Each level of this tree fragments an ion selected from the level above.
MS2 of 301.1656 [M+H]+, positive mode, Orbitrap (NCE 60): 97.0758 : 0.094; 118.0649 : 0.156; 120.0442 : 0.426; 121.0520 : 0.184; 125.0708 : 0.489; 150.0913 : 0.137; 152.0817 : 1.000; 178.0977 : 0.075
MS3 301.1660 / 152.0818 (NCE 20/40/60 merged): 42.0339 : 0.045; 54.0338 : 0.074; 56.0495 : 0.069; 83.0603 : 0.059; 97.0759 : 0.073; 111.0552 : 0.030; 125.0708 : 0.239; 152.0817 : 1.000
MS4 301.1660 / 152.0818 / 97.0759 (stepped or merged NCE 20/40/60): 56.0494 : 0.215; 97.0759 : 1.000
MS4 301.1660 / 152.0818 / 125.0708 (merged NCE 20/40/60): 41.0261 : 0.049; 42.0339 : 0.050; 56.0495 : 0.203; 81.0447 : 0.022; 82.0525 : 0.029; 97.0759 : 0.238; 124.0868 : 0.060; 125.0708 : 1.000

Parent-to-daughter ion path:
C16H21N4O2+, minus C9H11NO gives C7H10N3O+, minus C2HNO gives C5H9N2+
C16H21N4O2+, minus C9H11NO gives C7H10N3O+, minus CHN gives C6H9N2O+
formula: C16H20N4O2
smiles: COc1ccccc1N1CCN(c2nccn(C)c2=O)CC1
name: 3-[4-(2-methoxyphenyl)piperazin-1-yl]-1-methyl-1,2-dihydropyrazin-2-one
